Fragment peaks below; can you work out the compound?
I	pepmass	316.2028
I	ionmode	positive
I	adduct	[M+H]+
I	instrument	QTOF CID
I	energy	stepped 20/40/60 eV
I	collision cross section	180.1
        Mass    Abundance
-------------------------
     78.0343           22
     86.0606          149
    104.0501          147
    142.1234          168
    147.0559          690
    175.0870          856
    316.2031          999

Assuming [M+H]+, subtracting the adduct gives 316.2028 - 1.0073 = 315.1955 Da for the neutral.
The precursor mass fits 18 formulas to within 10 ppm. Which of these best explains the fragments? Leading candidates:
C9H27FN7O2P +2.3 ppm, 58%
C18H25N3O2 +2.7 ppm, 100%
C8H23F2N9O2 +4.0 ppm, 58%
C13H26ClN7 +5.4 ppm, 35%
C11H22FN9O +7.6 ppm, 24%
Of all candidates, C18H25N3O2 explains the product ions best (+2.7 ppm, RDBE 8).
Fragment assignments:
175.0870 C10H11N2O+, loss of C8H15NO
147.0559 C8H7N2O+, loss of C10H19NO
142.1234 C8H16NO+, loss of C10H10N2O
104.0501 C7H6N+, loss of C11H20N2O2
86.0606 C4H8NO+, loss of C14H18N2O
Substructures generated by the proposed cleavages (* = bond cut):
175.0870 *C(=O)Nc1ccc(C2CCC2)cn1
142.1234 *N1CCOCC1CC1CC1
86.0606 *C1COCCN1*
Answer: C18H25N3O2, O=C(Nc1ccc(C2CCC2)cn1)N1CCOCC1CC1CC1
